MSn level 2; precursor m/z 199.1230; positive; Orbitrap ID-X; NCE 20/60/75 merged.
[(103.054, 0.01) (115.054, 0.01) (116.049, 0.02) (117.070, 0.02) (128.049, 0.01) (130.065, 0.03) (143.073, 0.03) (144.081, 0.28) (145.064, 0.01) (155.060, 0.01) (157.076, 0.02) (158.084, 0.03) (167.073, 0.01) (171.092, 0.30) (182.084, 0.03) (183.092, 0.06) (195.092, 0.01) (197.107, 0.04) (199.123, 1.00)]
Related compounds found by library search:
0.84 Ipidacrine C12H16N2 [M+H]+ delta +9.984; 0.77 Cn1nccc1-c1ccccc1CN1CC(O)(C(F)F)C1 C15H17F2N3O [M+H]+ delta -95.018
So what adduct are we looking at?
[M+H]+
Molecule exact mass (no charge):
198.1157
Proposed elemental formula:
C13H14N2
Product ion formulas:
183.092 C12H11N2+, 171.092 C11H11N2+, 158.084 C10H10N2+, 143.073 C10H9N+
What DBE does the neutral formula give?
8
Class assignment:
Benzoquinolines
What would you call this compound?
Tacrine
Best-matching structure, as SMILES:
C1CCc2nc3ccccc3c(N)c2C1
